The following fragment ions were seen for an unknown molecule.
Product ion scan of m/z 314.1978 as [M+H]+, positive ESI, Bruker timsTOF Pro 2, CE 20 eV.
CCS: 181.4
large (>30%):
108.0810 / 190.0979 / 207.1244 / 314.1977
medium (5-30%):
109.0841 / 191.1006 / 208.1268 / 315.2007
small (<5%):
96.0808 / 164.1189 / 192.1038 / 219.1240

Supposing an [M+H]+ ion, M works out to 314.1978 - 1.0073 = 313.1905 Da.
Filtering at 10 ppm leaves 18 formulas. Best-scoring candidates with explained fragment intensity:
C9H25ClFN9 -0.1 ppm, 51%
C17H23N5O +0.8 ppm, 85%
C17H31NS2 +2.3 ppm, 50%
C14H24FN5O2 -2.8 ppm, 50%
C14H27N5OS -9.9 ppm, 50%
Fragments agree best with C17H23N5O, which has 9 rings plus double bonds and a +0.8 ppm error.
Fragment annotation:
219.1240 C11H15N4O+, loss of C6H9N
207.1244 C10H15N4O+, loss of C7H9N
190.0979 C10H12N3O+, loss of C7H12N2
164.1189 C9H14N3+, loss of C8H10N2O
108.0810 C7H10N+, loss of C10H14N4O
Fragment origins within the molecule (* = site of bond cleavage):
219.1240 *CNC(=O)Nc1ccc(N2CCCC2)nc1
207.1244 *NC(=O)Nc1ccc(N2CCCC2)nc1
190.0979 *C(=O)Nc1ccc(N2CCCC2)nc1
164.1189 *Nc1ccc(N2CCCC2)nc1
Correct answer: Cc1ccc(CNC(=O)Nc2ccc(N3CCCC3)nc2)n1C with formula C17H23N5O
